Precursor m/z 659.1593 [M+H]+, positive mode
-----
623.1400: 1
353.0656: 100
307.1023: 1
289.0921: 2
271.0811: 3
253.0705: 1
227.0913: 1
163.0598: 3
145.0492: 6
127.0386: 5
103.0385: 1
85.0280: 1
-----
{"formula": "C31H30O16", "class": "Coumarin glycosides", "np_class": "Shikimates and Phenylpropanoids / Coumarins", "smiles": "COc1cc2cc(Oc3ccc4ccc(=O)oc4c3)c(=O)oc2cc1OC1OC(COC(=O)CC(C)(O)CC(=O)O)C(O)C(O)C1O", "name": "HY-N8128", "reported_from": "Wikstroemia retusa, Wikstroemia canescens, Ruta corsica and others", "instrument": "Orbitrap ID-X", "collision_energy": "NCE 15"}
